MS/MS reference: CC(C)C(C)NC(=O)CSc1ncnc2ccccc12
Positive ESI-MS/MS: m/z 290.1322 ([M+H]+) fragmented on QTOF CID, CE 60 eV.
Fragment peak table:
Ion m/z|Relative
77.0390|10
89.0392|5
90.0465|18
91.0539|16
102.0339|14
104.0498|8
109.0101|4
117.0579|47
118.0526|32
129.0451|44
131.0606|19
135.0805|14
136.0218|23
143.0606|17
144.0686|100
146.0064|15
147.0559|5
162.0254|9
163.0327|60
175.0327|14
Ion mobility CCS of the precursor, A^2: 172.7
